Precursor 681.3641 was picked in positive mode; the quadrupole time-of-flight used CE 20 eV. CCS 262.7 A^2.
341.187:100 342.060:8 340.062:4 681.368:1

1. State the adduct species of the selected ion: [2M+H]+
2. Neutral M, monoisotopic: 340.1787
3. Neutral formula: C20H24N2O3
